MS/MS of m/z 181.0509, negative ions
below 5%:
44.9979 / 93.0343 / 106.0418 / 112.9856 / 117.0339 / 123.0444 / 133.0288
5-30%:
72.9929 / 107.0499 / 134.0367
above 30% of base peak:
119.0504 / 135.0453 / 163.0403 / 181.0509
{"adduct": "[M-H]-", "neutral_mass": "182.0579", "formula": "C9H10O4", "fragments": "163.0403 C9H7O3-, 135.0453 C8H7O2-, 119.0504 C8H7O-", "class": "Phenylpropanoic acids", "smiles": "OC(Cc1ccc(O)cc1)C(=O)O", "name": "(+-)-3-(4-Hydroxyphenyl)lactic acid", "reported_from": "Homo sapiens", "instrument": "Orbitrap ID-X", "collision_energy": "NCE 20/30/60 merged"}
